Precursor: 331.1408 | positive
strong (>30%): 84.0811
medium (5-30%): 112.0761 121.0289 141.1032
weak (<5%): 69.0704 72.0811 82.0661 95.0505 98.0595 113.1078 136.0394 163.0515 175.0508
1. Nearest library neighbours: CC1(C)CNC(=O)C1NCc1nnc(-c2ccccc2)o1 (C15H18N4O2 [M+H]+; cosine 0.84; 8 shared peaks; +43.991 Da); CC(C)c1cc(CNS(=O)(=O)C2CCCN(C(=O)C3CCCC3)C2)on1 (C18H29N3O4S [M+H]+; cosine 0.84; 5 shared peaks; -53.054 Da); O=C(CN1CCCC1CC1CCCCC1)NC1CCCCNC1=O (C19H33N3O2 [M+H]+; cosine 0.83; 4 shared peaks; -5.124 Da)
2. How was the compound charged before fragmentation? [M+H]+
3. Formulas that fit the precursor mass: C11H21F3N4O2S (-0.6 ppm), C15H26Cl2F2O (+2.0 ppm), C16H18N4O4 (+2.2 ppm), C16H18F4N2O (-6.1 ppm), C18H22ClF3 (-8.1 ppm); 55 CHNOPSFCl formulas within 10 ppm
4. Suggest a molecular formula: C16H18N4O4
5. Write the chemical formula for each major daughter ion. 141.1032 C7H13N2O+, 121.0289 C7H5O2+, 84.0811 C5H10N+
6. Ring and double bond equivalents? 10
7. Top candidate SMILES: CC1(C)CNC(=O)C1NCc1nc(-c2ccc3c(c2)OCO3)no1
8. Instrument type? Bruker timsTOF Pro 2
9. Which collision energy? 60 eV
10. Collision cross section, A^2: 178.1
